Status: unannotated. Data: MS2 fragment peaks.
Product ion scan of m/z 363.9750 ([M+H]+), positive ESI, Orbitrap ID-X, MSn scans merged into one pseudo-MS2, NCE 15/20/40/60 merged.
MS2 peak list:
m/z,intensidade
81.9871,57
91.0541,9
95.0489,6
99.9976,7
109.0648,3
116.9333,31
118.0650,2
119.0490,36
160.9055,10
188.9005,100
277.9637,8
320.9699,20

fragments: 188.9005 C5H2BrOS+; 160.9055 C4H2BrS+; 91.0541 C7H7+; 81.9871 C4H2S+
formula: C14H10BrN3O2S
rdbe: 11
groups: amide; benzene ring; thiophene; aryl bromide
smiles: Cc1ccc(-c2nnc(NC(=O)c3ccc(Br)s3)o2)cc1
name: KKL-10
